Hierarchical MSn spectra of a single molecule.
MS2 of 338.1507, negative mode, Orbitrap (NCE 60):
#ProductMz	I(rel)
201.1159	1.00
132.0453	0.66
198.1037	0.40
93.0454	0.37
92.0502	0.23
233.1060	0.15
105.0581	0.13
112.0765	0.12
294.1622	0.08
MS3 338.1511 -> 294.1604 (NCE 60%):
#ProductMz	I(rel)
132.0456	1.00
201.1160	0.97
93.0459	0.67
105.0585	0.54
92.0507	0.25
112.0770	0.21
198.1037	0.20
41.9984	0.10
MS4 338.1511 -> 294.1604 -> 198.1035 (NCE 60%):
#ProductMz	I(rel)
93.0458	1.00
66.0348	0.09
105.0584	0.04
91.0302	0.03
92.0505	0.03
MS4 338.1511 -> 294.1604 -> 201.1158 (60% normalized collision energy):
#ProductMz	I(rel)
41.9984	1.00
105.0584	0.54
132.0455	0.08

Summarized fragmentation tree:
C19H20N3O3- -(CO2)-> C18H20N3O- -(C6H8O)-> C12H12N3-
C19H20N3O3- -(CO2)-> C18H20N3O- -(C5H5N2)-> C13H15NO-
{"adduct": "[M-H]-", "formula": "C19H21N3O3", "smiles": "O=C(O)c1cccc(NCc2cccc(NC(=O)C3CCCC3)c2)n1"}
